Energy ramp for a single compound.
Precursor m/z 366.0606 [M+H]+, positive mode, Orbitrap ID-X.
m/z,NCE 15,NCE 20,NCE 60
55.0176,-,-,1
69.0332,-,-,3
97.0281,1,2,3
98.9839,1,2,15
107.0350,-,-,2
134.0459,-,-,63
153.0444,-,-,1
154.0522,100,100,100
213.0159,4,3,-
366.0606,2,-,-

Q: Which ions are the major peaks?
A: 154.0522 C5H5FN5+, 134.0459 C5H4N5+, 98.9839 H4O4P+
Q: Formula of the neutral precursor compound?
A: C10H13FN5O7P
Q: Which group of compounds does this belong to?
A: Purine ribonucleotides
Q: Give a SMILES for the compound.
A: c1nc2c(N)nc(F)nc2n1C1OC(COP(=O)(O)O)C(O)C1O
Q: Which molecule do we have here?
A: fludarabine phosphate
